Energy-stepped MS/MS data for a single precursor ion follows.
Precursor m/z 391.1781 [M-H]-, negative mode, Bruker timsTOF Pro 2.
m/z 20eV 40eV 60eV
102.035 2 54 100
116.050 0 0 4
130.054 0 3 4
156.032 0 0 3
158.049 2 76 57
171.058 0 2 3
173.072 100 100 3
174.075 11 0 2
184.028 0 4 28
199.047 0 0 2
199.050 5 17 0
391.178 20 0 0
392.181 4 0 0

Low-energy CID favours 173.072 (C10H9N2O-), whereas high-energy CID favours 102.035 (C7H4N-).
1. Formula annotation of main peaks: 199.050 C11H7N2O2-; 184.028 C10H4N2O2-; 173.072 C10H9N2O-; 158.049 C9H6N2O-; 102.035 C7H4N-
2. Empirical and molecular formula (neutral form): C22H24N4O3
3. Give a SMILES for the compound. Cn1nc(CC(=O)Nc2ccc(CN3CCOCC3)cc2)c2ccccc2c1=O
